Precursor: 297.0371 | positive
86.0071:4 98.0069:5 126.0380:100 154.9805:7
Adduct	[M+H]+
Formula	C12H12N2O3S2
Rdbe	8
Smiles	CC(C)(NC(=O)c1ccc(C(=O)O)s1)c1nccs1
Name	5-{[2-(1,3-thiazol-2-yl)propan-2-yl]carbamoyl}thiophene-2-carboxylic acid
Instrument	Bruker timsTOF Pro 2
Collision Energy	40 eV
Ccs	166.7
